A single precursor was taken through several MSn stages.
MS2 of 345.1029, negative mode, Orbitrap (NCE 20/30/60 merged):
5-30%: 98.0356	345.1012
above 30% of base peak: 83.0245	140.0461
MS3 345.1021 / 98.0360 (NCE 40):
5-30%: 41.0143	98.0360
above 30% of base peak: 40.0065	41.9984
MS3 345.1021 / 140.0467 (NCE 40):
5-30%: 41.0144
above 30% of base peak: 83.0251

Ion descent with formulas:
C16H17N4O3S-, minus C13H13NO2S gives C3H4N3O-
C16H17N4O3S-, minus C11H11NOS gives C5H6N3O2-
1. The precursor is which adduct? [M-H]-
2. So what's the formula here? C16H18N4O3S
3. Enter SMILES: CC(=O)NC1=NN(C(C)=O)C2(S1)C(=O)N(C)c1c(C)cc(C)cc12
4. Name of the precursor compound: N-(4-acetyl-1',5',7'-trimethyl-2'-oxospiro[1,3,4-thiadiazole-5,3'-indole]-2-yl)acetamide
